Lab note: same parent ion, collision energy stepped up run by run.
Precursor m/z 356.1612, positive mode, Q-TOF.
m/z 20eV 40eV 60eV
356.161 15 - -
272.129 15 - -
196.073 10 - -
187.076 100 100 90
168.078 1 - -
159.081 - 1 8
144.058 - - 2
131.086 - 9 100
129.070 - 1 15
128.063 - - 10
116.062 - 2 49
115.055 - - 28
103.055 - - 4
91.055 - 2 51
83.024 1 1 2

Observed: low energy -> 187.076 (C12H11O2+) base peak; high energy -> 131.086 (C10H11+) base peak.
Adduct	[M+H]+
Formula	C19H21N3O4
Smiles	Cc1noc(C2CC(O)CN2C(=O)c2oc3c(C)ccc(C)c3c2C)n1
